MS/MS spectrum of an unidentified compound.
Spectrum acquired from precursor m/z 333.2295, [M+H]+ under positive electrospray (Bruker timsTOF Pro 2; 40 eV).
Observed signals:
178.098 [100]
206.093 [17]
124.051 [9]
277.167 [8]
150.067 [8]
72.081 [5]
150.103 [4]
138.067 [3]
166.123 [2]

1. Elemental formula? C18H28N4O2
2. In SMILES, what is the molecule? CC(C)COc1cncc(N2CCCC(C(=O)N3CCCC3)C2)n1
3. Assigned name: 2-(2-methylpropoxy)-6-[3-(pyrrolidine-1-carbonyl)piperidin-1-yl]pyrazine
